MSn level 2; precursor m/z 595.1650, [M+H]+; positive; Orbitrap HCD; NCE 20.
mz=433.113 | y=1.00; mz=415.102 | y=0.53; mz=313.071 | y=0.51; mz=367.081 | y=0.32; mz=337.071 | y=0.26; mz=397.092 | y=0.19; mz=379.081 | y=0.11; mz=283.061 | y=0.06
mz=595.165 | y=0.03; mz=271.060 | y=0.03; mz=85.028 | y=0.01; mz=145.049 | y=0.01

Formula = C27H30O15
Smiles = O=c1cc(-c2ccc(O)cc2)oc2cc(O)c(C3OC(CO)C(O)C(O)C3OC3OC(CO)C(O)C(O)C3O)c(O)c12
Name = Meloside A
Reported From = Cucumis sativus, Cucumis melo
